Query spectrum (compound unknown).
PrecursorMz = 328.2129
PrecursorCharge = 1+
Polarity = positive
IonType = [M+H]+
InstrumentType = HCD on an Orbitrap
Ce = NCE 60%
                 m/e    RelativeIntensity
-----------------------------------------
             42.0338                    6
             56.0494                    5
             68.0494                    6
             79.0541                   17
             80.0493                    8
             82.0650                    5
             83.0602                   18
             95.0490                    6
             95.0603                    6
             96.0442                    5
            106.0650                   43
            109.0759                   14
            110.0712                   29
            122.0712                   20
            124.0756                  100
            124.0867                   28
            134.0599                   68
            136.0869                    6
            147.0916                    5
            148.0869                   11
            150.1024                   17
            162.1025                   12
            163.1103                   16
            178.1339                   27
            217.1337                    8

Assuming [M+H]+, what neutral mass results? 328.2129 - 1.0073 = 327.2056 Da.
Against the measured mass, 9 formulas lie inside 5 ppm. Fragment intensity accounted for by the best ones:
C18H33NS2 +0.6 ppm, 19%
C18H25N5O -0.9 ppm, 100%
C17H29NO5 +3.2 ppm, 41%
C15H26FN5O2 -4.4 ppm, 98%
Most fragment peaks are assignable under C18H25N5O, so it is kept (-0.9 ppm, RDBE 9).
Subformula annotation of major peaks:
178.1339 C10H16N3+, loss of C8H10N2O
134.0599 C8H8NO+, loss of C10H18N4
124.0867 C6H10N3+, loss of C12H16N2O
122.0712 C6H8N3+, loss of C12H18N2O
110.0712 C5H8N3+, loss of C13H18N2O
106.0650 C7H8N+, loss of C11H18N4O
83.0602 C4H7N2+, loss of C14H19N3O
It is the C18H25N5O compound drawn as CCc1cncc(C(=O)NC2CCCN(c3cc(C)nn3C)C2)c1.
